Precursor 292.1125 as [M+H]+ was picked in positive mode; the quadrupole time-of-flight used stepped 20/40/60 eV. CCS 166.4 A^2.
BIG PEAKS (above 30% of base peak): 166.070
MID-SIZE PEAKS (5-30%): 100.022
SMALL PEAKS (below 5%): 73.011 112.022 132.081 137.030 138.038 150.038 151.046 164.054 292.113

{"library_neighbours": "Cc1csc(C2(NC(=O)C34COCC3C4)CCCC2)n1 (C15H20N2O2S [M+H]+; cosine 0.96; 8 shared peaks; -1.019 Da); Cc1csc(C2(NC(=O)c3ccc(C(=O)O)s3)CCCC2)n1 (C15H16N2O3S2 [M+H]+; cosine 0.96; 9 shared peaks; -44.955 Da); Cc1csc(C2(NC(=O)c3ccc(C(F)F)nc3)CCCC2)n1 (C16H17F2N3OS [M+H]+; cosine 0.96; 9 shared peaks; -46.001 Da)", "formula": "C14H17N3O2S", "fragments": "166.070 C9H12NS+, 164.054 C9H10NS+, 138.038 C7H8NS+, 112.022 C5H6NS+, 100.022 C4H6NS+", "smiles": "Cc1cc(C(=O)NC2(c3nc(C)cs3)CCCC2)on1", "name": "3-methyl-N-[1-(4-methyl-1,3-thiazol-2-yl)cyclopentyl]-1,2-oxazole-5-carboxamide"}
